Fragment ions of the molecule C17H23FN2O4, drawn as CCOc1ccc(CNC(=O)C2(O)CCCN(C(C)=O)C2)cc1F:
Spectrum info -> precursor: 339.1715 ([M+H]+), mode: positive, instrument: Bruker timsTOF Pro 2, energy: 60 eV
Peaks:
77.039 225
105.034 149 C7H5O+
125.040 999 C7H6FO+
